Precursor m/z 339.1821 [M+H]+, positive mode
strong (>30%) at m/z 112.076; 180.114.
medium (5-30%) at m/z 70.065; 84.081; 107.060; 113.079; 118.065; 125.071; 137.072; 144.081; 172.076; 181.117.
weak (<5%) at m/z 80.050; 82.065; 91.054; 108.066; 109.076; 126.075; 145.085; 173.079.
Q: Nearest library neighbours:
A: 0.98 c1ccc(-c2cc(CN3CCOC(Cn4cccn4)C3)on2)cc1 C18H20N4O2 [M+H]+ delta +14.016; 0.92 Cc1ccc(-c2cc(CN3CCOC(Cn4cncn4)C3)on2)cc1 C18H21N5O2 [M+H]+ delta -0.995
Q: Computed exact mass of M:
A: 338.1743
Q: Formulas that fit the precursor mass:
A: C19H22N4O2 (+1.6 ppm), C15H30O6S (-4.4 ppm), C13H27ClN4O4 (+8.1 ppm), C16H26N4O2S (-8.3 ppm); 38 CHNOPSFCl formulas within 10 ppm
Q: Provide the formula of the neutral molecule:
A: C19H22N4O2
Q: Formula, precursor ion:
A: C19H23N4O2+
Q: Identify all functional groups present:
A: tertiary amine, benzene ring, morpholine, pyrazole
Q: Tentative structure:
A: Cc1ccc(-c2cc(CN3CCOC(Cn4cccn4)C3)on2)cc1
Q: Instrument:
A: Bruker timsTOF Pro 2
Q: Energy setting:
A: 40 eV
Q: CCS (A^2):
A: 184.4
